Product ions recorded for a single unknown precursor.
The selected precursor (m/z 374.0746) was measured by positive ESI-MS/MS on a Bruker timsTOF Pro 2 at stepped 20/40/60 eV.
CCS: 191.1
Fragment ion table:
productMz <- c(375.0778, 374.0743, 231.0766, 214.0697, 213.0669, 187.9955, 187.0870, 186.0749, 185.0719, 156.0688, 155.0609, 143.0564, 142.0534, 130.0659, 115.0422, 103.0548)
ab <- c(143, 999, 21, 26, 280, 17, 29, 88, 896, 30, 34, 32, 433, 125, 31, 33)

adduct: [M+H]+
neutral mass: 373.0667
precursor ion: C16H16N5O2S2+
fragments: 213.0669 C12H9N2O2+; 185.0719 C11H9N2O+; 156.0688 C10H8N2+; 155.0609 C10H7N2+; 142.0534 C9H6N2+
formula: C16H15N5O2S2
rdbe: 12
groups: amide; thioether; benzene ring
smiles: Cc1cccc(-n2ccc(=O)c(C(=O)Nc3nnc(SCC)s3)n2)c1
name: N-[5-(ethylsulfanyl)-1,3,4-thiadiazol-2-yl]-1-(3-methylphenyl)-4-oxo-1,4-dihydropyridazine-3-carboxamide
